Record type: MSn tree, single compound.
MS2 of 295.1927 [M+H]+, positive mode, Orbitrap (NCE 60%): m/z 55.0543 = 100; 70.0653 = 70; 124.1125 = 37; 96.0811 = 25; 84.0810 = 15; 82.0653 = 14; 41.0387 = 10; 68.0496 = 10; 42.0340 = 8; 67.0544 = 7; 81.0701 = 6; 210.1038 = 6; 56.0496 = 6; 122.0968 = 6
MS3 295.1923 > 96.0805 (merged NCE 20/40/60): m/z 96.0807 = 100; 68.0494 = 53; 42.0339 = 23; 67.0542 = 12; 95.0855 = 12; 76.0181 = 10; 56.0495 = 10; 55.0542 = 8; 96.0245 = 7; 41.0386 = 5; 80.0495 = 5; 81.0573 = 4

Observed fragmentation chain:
C18H23N4+ -(C12H13N3)-> C6H10N+
{"formula": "C18H22N4", "smiles": "c1ccc(-c2cnc(NC3CCN(C4CC4)CC3)cn2)cc1", "name": "N-(1-cyclopropylpiperidin-4-yl)-5-phenylpyrazin-2-amine"}
